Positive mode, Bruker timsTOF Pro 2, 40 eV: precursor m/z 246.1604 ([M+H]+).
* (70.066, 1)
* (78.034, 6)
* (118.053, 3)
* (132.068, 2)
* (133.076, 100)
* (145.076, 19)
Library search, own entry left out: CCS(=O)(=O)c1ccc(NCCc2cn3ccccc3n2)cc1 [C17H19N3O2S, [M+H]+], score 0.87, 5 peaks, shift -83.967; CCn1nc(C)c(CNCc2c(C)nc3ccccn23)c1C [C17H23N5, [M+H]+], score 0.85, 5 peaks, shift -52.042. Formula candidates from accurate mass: C14H19N3O (+1.3 ppm), C11H20FN3O2 (-3.4 ppm), C13H24ClNO (-6.2 ppm), C7H16FN9 (+7.6 ppm); 6 CHNOPSFCl formulas within 10 ppm. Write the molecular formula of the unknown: C14H19N3O. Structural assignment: Cc1nc2ccccn2c1CNC1CCOCC1. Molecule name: N-({2-methylimidazo[1,2-a]pyridin-3-yl}methyl)oxan-4-amine.
